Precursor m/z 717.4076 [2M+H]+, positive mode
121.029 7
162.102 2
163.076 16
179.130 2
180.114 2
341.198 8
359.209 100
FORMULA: C19H26N4O3
FRAGMENTS: 359.209 C19H27N4O3+, 341.198 C19H25N4O2+, 163.076 C10H11O2+, 121.029 C7H5O2+
SMILES: CC(C)Oc1ccc(C(=O)NCC2CC(c3nncn3C)CC2O)cc1
NAME: N-{[(1R,2R,4S)-2-hydroxy-4-(4-methyl-4H-1,2,4-triazol-3-yl)cyclopentyl]methyl}-4-(propan-2-yloxy)benzamide
INSTRUMENT: Bruker timsTOF Pro 2
COLLISION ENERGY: stepped 20/40/60 eV
CCS: 266.9
